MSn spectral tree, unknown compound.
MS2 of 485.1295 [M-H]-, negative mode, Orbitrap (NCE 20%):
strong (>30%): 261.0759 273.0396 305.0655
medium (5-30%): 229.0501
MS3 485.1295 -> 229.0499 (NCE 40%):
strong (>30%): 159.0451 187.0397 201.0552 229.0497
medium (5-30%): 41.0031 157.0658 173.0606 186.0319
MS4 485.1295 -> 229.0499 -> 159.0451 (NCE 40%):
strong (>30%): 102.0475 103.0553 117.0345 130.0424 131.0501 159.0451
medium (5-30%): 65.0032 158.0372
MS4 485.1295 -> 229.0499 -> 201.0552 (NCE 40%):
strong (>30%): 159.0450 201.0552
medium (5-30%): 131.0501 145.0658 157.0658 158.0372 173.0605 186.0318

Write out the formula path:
C21H25O13- -(C8H16O9)-> C13H9O4- -(C3H2O2)-> C10H7O2-
C21H25O13- -(C8H16O9)-> C13H9O4- -(CO)-> C12H9O3-
So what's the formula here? C21H26O13
Annotation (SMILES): COC1CC(OC(O)C(O)C(O)C(O)C(O)CO)c2c(cc3cc(C)oc(=O)c3c2O)OC1=O
